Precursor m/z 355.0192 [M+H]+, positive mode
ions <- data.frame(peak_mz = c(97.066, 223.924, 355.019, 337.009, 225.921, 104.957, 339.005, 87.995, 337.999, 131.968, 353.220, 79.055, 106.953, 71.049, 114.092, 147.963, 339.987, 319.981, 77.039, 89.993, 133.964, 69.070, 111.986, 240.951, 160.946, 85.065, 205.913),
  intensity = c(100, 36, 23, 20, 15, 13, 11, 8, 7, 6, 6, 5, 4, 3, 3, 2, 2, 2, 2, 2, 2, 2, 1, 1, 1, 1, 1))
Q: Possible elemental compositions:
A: C7H11ClF4N6S2 (+2.3 ppm), C11H15ClN2O5S2 (+2.4 ppm), C20H6N2O3S (+5.7 ppm), C9H14F3O7PS (-8.7 ppm), C7H17ClFN4O3PS2 (-9.3 ppm); 157 CHNOPSFCl formulas within 10 ppm
Q: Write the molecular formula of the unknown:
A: C11H15ClN2O5S2
Q: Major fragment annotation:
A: 337.009 C11H14ClN2O4S2+, 223.924 C5H3ClNO3S2+, 97.066 C6H9O+
Q: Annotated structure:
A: NS(=O)(=O)c1sc(Cl)cc1C(=O)NCC(O)C1CCCO1
Q: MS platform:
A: Bruker timsTOF Pro 2
Q: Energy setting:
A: 20/40/60 eV combined
Q: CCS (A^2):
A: 172.6
